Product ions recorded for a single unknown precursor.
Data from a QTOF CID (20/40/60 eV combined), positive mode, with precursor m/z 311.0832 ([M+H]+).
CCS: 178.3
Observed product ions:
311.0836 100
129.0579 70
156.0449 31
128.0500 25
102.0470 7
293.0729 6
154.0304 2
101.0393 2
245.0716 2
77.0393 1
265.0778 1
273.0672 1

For [M+H]+ the neutral molecule weighs 311.0832 - 1.0073 = 310.0759.
10 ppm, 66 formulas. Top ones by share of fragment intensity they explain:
C8H13F2N6O3P +1.4 ppm, 100%
C17H11FN2O3 +1.8 ppm, 100%
C11H12FN6O2P +5.1 ppm, 100%
C20H10N2O2 +5.5 ppm, 100%
C8H16FN6O2PS -5.8 ppm, 100%
C17H11FN2O3 and C20H10N2O2 tie on the fragments. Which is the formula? C17H11FN2O3 (+1.8 ppm, RDBE 13).
Consistent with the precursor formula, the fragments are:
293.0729 C17H10FN2O2+, loss of water (H2O)
156.0449 C10H6NO+, loss of C7H6FNO2
129.0579 C9H7N+, loss of C8H5FNO3
128.0500 C9H6N+, loss of C8H6FNO3
Give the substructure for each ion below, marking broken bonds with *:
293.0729 *C(=O)c1ccc(F)c(NC(=O)c2ccc3ncccc3c2)c1
156.0449 *C(=O)c1ccc2ncccc2c1
129.0579 *c1ccc2ncccc2c1
128.0500 *c1ccc2ncccc2c1
Output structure O=C(O)c1ccc(F)c(NC(=O)c2ccc3ncccc3c2)c1, formula C17H11FN2O3.
